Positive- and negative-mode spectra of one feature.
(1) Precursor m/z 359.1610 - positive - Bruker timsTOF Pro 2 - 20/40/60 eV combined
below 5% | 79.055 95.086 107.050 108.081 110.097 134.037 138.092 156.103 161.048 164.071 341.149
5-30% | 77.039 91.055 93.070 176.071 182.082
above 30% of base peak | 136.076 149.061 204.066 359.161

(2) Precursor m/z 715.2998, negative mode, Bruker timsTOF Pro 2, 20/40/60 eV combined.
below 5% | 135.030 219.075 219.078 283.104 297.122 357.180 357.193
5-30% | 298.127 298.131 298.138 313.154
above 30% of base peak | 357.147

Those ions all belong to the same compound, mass 358.1537 from 359.1610 as [M+H]+, 358.1535 from 715.2998 as [2M-H]-.
1. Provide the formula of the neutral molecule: C19H22N2O5
2. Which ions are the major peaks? from the [2M-H]- precursor, 357.147 C19H21N2O5-, 313.154 C18H21N2O3-
3. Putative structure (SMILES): COc1cc2cc(C(=O)N3CCC4(C(=O)O)CCCC34)[nH]c2cc1OC
